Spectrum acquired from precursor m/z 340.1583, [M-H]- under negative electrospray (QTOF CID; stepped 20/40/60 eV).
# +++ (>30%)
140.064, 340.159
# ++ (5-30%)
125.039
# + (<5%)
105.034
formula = C18H20FN5O
fragments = 140.064 C6H7FN3-, 105.034 C7H5O-
groups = lactam, pyridine, pyrimidine, aryl fluoride
smiles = CCc1ncnc(NC2CC(=O)N(C3CC3)C2c2cccnc2)c1F
name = (4R,5S)-1-cyclopropyl-4-[(6-ethyl-5-fluoropyrimidin-4-yl)amino]-5-(pyridin-3-yl)pyrrolidin-2-one
